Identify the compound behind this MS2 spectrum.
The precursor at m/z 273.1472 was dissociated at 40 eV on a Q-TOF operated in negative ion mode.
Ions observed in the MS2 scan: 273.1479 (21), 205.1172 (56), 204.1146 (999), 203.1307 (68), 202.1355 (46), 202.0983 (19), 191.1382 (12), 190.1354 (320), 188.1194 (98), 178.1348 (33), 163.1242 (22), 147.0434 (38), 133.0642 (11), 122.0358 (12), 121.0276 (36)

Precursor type [M-H]-; M(neutral) = 273.1472 + 1.0073 = 274.1545 Da.
My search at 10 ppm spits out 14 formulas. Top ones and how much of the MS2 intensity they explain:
C15H21F3O +0.1 ppm, 62%
C13H18N6O +1.0 ppm, 96%
C10H19FN6O2 -3.2 ppm, 90%
C8H18F4N6 +5.7 ppm, 34%
Note: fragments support C13H18N6O best. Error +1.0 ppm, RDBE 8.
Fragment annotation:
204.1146 C11H14N3O-, loss of C2H3N3
190.1354 C11H16N3-, loss of C2HN3O
188.1194 C11H14N3-, loss of C2H3N3O
178.1348 C10H16N3-, loss of C3HN3O
147.0434 C5H3N6-, loss of C8H14O
Each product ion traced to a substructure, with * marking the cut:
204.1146 *C(=O)Nc1cc(C2CCCCCC2)[nH]n1
178.1348 *Nc1cc(C2CCCCCC2)[nH]n1
We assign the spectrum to N-(5-cycloheptyl-1H-pyrazol-3-yl)-1H-1,2,3-triazole-4-carboxamide, formula C13H18N6O, SMILES O=C(Nc1cc(C2CCCCCC2)[nH]n1)c1c[nH]nn1.
